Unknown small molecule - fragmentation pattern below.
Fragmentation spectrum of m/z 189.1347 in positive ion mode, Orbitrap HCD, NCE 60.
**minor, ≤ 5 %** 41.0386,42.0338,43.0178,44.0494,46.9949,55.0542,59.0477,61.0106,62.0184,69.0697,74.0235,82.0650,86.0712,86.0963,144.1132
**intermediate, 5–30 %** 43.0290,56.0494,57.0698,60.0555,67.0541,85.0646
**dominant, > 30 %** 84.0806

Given [M+H]+, one obtains M = 189.1347 - 1.0073 = 188.1274 Da.
Only C7H16N4O2 satisfies the 5 ppm criterion, deviating by +0.5 ppm (RDBE 2).
Product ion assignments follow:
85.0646 C5H9O+, loss of C2H8N4O
84.0806 C5H10N+, loss of C2H7N3O2
67.0541 C5H7+, loss of C2H10N4O2
60.0555 CH6N3+, loss of C6H11NO2
56.0494 C3H6N+, loss of C4H11N3O2
Parts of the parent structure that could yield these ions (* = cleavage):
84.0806 *CCCCC(*)N
60.0555 *N=C(N)N
56.0494 *CCC(*)N
Structural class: Organic acids and derivatives > Carboxylic acids and derivatives > Amino acids, peptides, and analogues
Dominant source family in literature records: Fabaceae
The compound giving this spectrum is L-Homoarginine, C7H16N4O2, SMILES NC(N)=NCCCCC(N)C(=O)O.
Closely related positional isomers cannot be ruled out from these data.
